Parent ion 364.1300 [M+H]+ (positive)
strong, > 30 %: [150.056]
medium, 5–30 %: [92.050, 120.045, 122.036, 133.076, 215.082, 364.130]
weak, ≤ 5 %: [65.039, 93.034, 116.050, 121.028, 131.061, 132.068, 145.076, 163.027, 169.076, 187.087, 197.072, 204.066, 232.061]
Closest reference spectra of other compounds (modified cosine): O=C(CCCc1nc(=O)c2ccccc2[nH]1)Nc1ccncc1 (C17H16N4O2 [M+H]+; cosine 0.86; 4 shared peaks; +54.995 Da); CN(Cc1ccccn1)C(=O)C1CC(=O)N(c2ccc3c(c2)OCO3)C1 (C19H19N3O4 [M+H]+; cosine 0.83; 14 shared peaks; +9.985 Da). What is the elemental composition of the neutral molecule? C20H17N3O4. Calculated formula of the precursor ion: C20H18N3O4+. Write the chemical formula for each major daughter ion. 215.082 C12H11N2O2+, 187.087 C11H11N2O+, 150.056 C8H8NO2+, 133.076 C8H9N2+, 121.028 C7H5O2+, 120.045 C7H6NO+, 93.034 C6H5O+, 92.050 C6H6N+. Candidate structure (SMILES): O=C(Nc1cccc2[nH]ccc12)C1CC(=O)N(c2ccc3c(c2)OCO3)C1. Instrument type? Bruker timsTOF Pro 2. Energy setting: stepped 20/40/60 eV. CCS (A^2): 188.7.
